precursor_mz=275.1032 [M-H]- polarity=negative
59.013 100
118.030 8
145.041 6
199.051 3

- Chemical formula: C14H16N2O4
- Based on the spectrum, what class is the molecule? Organoheterocyclic compounds > Benzopyrans > 1-benzopyrans
- Structure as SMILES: CC(=O)N(O)C1c2cc(C#N)ccc2OC(C)(C)C1O
- Which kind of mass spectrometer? Orbitrap ID-X, MSn scans merged into one pseudo-MS2
- Energy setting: NCE 15/20/40/60 merged
